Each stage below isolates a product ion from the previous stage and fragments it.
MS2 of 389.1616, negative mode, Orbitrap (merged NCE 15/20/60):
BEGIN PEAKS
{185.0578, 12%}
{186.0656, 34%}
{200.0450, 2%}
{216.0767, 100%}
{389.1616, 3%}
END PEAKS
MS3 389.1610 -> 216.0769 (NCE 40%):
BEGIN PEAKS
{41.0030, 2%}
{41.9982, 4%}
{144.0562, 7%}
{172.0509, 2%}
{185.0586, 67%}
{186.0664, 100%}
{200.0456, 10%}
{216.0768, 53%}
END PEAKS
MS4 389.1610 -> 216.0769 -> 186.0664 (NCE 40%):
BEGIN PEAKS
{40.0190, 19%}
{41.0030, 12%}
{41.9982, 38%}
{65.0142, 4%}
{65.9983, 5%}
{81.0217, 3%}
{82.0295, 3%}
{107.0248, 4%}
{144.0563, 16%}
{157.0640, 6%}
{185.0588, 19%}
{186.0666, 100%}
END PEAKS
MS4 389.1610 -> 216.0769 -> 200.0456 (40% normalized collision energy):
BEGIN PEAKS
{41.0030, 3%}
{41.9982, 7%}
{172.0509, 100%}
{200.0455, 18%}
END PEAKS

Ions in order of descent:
C22H21N4O3- -(C11H11NO)-> C11H10N3O2- -(CH2O)-> C10H8N3O-
C22H21N4O3- -(C11H11NO)-> C11H10N3O2- -(CH4)-> C10H6N3O2-
Q: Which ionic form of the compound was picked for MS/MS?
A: [M-H]-
Q: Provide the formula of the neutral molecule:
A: C22H22N4O3
Q: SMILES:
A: COCc1cc(=O)n(CC(=O)Nc2ccc3c(c2)CCC3)c(-c2ccncc2)n1
